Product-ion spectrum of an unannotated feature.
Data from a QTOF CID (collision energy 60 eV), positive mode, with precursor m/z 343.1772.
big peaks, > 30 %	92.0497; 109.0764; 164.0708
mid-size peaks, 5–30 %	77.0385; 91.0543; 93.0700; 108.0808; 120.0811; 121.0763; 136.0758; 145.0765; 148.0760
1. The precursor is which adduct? [M+H]+
2. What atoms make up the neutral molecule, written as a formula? C18H22N4O3
3. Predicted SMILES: c1(C)cccc(NC(=O)CCNC(=O)c2noc3c2CCCCC3)n1
